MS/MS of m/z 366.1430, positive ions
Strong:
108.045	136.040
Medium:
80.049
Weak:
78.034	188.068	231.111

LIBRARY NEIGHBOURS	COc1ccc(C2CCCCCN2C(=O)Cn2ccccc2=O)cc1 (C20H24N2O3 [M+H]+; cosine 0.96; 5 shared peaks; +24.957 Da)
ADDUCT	[M+H]+
FORMULA	C18H18F3N3O2
SMILES	O=C(Cn1ccccc1=O)N1CCN(c2cccc(C(F)(F)F)c2)CC1
INSTRUMENT	Bruker timsTOF Pro 2
COLLISION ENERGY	40 eV
CCS	176.3
